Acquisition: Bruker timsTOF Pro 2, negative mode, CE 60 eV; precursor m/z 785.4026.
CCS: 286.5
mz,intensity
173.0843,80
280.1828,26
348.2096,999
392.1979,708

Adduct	[2M-H]-
Formula	C23H27N3O3
Groups	carboxylic acid, amide, tertiary amine, aniline nitrogen, benzene ring, piperazine
Smiles	Cc1cccc(N2CCN(Cc3ccc(NC(=O)C4CC4C(=O)O)cc3)CC2)c1
